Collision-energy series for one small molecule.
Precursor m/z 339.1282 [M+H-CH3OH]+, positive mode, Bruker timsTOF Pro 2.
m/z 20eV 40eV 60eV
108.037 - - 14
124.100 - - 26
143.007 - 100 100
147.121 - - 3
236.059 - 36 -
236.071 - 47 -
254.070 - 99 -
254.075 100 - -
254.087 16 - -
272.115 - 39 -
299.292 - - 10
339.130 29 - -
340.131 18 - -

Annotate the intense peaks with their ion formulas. 143.007 C7H5ClF+; 124.100 C7H12N2+; 108.037 C7H5F+
What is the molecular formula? C18H24ClFN2O3
Compound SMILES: COCC1CC(OC)CN1C(=O)NC(c1ccc(F)c(Cl)c1)C1CC1
